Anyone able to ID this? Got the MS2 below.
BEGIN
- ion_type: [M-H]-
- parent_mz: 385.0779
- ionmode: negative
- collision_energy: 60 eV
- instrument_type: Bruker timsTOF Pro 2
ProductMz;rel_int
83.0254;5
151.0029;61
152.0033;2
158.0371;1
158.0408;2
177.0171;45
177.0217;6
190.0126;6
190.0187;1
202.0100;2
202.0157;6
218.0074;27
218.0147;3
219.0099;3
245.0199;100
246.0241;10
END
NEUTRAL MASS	386.0849
PRECURSOR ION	C18H14FN4O3S-
FRAGMENTS	245.0199 C12H6FN2OS-; 83.0254 C3H3N2O-
FORMULA	C18H15FN4O3S
RDBE	13
GROUPS	amide, urea, benzene ring, thiophene, pyrimidine, aryl fluoride
SMILES	C=CCNC(=O)NC(=O)COc1ncnc2scc(-c3ccc(F)cc3)c12
